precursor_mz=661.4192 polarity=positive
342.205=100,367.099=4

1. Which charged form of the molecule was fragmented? [2M+Na]+
2. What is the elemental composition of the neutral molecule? C19H29NO3
3. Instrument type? Bruker timsTOF Pro 2
4. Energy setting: 20/40/60 eV combined
5. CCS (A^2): 248.0
